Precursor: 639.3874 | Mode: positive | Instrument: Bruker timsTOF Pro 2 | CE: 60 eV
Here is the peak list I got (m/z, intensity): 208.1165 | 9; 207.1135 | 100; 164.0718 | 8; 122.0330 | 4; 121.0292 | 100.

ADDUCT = [2M+H]+
PRECURSOR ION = C34H51N6O6+
FORMULA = C17H25N3O3
RDBE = 7
SMILES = CC(C)C(C)NC(=O)N1CCN(C(=O)c2cccc(O)c2)CC1
